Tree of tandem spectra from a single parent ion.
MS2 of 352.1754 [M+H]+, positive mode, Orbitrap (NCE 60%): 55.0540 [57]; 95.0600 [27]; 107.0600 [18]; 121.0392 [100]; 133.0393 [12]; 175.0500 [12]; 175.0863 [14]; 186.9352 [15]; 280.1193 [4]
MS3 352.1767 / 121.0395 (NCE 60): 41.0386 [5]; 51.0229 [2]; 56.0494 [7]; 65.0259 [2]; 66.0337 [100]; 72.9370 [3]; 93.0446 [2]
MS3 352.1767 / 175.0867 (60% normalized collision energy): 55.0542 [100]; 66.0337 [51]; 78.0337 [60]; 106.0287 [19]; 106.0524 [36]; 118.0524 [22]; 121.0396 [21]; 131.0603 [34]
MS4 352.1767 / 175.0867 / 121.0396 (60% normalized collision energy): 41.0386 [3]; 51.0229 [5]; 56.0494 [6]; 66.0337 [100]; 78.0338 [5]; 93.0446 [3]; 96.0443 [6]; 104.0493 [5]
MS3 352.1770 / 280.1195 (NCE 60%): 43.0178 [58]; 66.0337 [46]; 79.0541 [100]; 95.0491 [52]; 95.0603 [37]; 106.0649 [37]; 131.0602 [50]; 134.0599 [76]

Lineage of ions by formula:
C19H22N5O2+, minus C13H17N3O gives C6H5N2O+
C19H22N5O2+, minus C9H11N3O gives C10H11N2O+, minus C4H6 gives C6H5N2O+
C19H22N5O2+, minus C4H8O gives C15H14N5O+
Formula	C19H21N5O2
Smiles	Cc1ccc(-c2[nH]nc(NC(=O)c3ccc(NCC4CC4)nc3)c2C)o1
